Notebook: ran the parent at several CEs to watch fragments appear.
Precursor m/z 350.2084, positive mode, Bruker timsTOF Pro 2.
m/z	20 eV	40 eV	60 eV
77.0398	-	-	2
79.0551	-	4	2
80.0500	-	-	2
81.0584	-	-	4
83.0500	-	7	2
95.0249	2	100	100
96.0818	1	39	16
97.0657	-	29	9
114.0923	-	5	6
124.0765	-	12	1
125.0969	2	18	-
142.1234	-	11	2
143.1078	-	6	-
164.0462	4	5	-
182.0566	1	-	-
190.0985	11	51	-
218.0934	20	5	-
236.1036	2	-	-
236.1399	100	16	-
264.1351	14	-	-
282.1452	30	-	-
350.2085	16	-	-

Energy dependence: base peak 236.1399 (C12H18N3O2+) at low CE -> 95.0249 (C4H3N2O+) at high CE.
{"adduct": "[M+H]+", "formula": "C18H27N3O4", "smiles": "CCOC1CC(NC(=O)c2ccnn2C2CCCC2)(C(=O)O)C1(C)C"}
